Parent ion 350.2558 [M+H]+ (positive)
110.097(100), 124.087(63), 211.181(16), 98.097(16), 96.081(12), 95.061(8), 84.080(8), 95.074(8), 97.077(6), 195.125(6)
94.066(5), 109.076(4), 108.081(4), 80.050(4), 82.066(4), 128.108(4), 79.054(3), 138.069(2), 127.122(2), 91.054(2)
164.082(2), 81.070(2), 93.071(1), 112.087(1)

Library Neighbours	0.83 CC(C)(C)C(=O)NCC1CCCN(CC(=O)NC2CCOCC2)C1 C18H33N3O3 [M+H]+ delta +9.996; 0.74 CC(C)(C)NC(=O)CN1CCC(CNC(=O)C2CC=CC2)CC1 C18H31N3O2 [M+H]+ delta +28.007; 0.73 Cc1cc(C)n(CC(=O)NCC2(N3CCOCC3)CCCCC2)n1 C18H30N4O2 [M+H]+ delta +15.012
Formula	C18H31N5O2
Fragments	211.181 C12H23N2O+; 124.087 C6H10N3+; 110.097 C7H12N+; 98.097 C6H12N+; 96.081 C6H10N+
Diagnostic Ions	84.080 = tetrahydropyridinium (piperidine type)
Groups	amide, tertiary amine, piperidine, pyrazole
Smiles	Cc1n[nH]c(C)c1NC(=O)CN1CCCC(CNC(=O)C(C)(C)C)C1
Instrument	Bruker timsTOF Pro 2
Collision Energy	60 eV
Ccs	189.2
